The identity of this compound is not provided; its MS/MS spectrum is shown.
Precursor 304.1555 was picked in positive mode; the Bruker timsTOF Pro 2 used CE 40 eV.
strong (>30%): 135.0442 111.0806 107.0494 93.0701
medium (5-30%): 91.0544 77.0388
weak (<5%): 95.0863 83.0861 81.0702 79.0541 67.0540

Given [M+H]+, one obtains M = 304.1555 - 1.0073 = 303.1482 Da.
Neutral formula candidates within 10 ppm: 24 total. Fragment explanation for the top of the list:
C10H21N7O2S +1.6 ppm, 100%
C17H21NO4 +3.8 ppm, 100%
C15H18FN5O -4.3 ppm, 100%
C11H22N5O3P +7.2 ppm, 100%
C12H19F2N5O2 -8.1 ppm, 100%
Result: C17H21NO4 (+3.8 ppm, RDBE 8). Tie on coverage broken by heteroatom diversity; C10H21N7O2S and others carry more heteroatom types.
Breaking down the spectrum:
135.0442 C8H7O2+, loss of C9H15NO2
111.0806 C7H11O+, loss of C10H11NO3
107.0494 C7H7O+, loss of C10H15NO3
93.0701 C7H9+, loss of C10H13NO4
91.0544 C7H7+, loss of C10H15NO4; benzyl/tropylium
81.0702 C6H9+, loss of C11H13NO4
77.0388 C6H5+, loss of C11H17NO4; phenyl
Substructure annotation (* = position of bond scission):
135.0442 *Cc1ccc(C(=O)O)cc1
111.0806 *C1OCC2CCCC21
107.0494 *C(=O)c1ccc(*)cc1
93.0701 *Cc1ccc(*)cc1
The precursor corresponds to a C17H21NO4 species with structure CN(Cc1ccc(C(=O)O)cc1)C(=O)C1OCC2CCCC21.
